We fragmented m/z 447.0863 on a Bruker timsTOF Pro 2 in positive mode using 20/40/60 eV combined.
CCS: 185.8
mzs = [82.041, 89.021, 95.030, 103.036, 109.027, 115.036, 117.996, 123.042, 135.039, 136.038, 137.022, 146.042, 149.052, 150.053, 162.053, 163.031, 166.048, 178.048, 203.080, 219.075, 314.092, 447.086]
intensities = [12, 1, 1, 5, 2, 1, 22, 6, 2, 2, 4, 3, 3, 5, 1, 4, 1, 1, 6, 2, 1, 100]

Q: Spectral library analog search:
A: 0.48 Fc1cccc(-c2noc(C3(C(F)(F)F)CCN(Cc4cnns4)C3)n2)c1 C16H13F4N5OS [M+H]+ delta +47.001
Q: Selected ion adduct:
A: [M+H]+
Q: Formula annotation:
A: C16H14F4N6O3S
Q: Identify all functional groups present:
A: sulfonamide, benzene ring, pyrrolidine, trifluoromethyl, aryl fluoride
Q: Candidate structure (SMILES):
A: c1(C2(C(F)(F)F)CCN(S(=O)(=O)c3cnnn3C)C2)nc(-c2ccc(F)cc2)no1
